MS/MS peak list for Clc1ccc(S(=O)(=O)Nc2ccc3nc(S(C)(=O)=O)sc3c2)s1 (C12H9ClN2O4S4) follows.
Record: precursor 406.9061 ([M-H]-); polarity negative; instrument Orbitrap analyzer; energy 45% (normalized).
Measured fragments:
227.981 1.00 / 328.928 0.66 [C11H6ClN2O2S3-] / 94.983 0.41 / 406.906 0.38 [C12H8ClN2O4S4-] / 236.947 0.32 / 263.958 0.23 / 327.920 0.22 [C11H5ClN2O2S3-] / 228.989 0.19 / 57.975 0.19 / 342.944 0.18 / 292.951 0.17 [C11H5N2O2S3-] / 226.974 0.11.
